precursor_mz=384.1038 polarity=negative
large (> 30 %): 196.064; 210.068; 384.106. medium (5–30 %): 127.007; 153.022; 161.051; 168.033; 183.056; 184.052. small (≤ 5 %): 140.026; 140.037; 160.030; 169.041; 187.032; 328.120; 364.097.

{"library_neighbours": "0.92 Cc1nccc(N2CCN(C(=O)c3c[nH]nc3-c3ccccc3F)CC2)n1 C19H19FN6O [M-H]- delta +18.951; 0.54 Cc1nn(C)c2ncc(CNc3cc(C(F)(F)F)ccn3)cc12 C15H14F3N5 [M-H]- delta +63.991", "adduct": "[M-H]-", "formula": "C19H17ClFN5O", "precursor_ion": "C19H16ClFN5O-", "fragments": "364.097 C19H15ClN5O-, 210.068 C12H8N3O-, 187.032 C10H4FN2O-, 184.052 C10H6N3O-, 183.056 C11H7N2O-, 161.051 C9H6FN2-, 153.022 C7H6ClN2-, 127.007 C5H4ClN2-", "smiles": "O=C(c1c[nH]nc1-c1ccccc1F)N1CCN(c2ncccc2Cl)CC1", "name": "1-(3-chloropyridin-2-yl)-4-[3-(2-fluorophenyl)-1H-pyrazole-4-carbonyl]piperazine", "instrument": "Bruker timsTOF Pro 2", "collision_energy": "40 eV", "ccs": "191.6"}
